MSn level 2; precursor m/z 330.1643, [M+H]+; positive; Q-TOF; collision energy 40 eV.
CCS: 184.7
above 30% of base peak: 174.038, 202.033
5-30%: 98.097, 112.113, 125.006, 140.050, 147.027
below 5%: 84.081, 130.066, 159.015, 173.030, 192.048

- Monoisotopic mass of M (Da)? 329.1562
- Chemical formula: C18H23N3OS
- Functional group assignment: amide; tertiary amine; pyridine; piperidine; thiophene
- Enter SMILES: CCN1CCC(NC(=O)c2ccc(-c3ccsc3)nc2C)CC1
